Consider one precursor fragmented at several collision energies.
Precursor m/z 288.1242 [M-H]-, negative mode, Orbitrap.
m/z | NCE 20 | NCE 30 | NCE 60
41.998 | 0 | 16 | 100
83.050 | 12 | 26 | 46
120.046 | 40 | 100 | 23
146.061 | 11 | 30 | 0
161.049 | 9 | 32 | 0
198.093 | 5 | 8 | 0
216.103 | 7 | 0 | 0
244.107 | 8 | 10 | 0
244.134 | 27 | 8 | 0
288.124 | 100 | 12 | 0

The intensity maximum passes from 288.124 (C16H18NO4-) at low energy to 41.998 (CNO-) at high energy.
Q: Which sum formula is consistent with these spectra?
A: C16H19NO4
Q: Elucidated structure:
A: CCOC1CC2(C1)CC2NC(=O)c1cccc(C(=O)O)c1
